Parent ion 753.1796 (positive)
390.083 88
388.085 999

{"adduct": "[2M+Na]+", "neutral_mass": "365.0946", "formula": "C18H15N5O2S", "instrument": "Bruker timsTOF Pro 2", "collision_energy": "20 eV", "ccs": "262.7"}
